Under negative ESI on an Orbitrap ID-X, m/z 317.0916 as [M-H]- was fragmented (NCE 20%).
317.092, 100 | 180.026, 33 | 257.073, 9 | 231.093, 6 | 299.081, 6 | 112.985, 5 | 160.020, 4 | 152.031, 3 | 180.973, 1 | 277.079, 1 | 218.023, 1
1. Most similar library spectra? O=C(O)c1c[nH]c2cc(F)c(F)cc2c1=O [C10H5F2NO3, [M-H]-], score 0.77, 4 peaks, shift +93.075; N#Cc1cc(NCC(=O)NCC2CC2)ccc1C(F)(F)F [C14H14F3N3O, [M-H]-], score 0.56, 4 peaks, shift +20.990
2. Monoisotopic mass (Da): 318.0991
3. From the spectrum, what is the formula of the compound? C14H14F4N2O2
4. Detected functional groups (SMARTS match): amide; lactam; benzene ring; trifluoromethyl; aryl fluoride
5. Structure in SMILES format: O=C1CCCC(C(=O)NCc2ccc(F)cc2C(F)(F)F)N1
